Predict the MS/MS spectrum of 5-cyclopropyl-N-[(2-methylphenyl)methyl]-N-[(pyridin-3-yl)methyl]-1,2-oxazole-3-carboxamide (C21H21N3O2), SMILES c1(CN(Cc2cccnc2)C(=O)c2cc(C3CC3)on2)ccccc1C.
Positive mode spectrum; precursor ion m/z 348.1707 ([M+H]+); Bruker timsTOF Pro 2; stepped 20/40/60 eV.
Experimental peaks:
[348.173, 100] <C21H22N3O2+>;
[105.071, 91] <C8H9+>;
[103.056, 7] <C8H7+>;
[77.040, 6] <C6H5+>;
[79.056, 6] <C6H7+>;
[94.066, 5] <C6H8N+>;
[93.058, 5] <C6H7N+>
CCS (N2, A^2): 187.0
